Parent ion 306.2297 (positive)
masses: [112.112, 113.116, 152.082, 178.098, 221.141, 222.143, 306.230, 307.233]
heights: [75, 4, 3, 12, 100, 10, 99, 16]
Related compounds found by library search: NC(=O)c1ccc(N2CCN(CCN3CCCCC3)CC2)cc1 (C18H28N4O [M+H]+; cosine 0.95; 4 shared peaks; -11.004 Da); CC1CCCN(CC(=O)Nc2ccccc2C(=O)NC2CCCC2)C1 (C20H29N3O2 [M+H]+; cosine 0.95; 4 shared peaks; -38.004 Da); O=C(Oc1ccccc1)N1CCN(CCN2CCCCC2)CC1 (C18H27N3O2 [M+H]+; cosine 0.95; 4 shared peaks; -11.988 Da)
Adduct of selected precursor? [M+H]+
Molecular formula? C16H27N5O
SMILES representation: COc1ccnc(N2CCN(CCN3CCCCC3)CC2)n1
MS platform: Bruker timsTOF Pro 2
CE: 20 eV
Collision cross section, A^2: 177.4
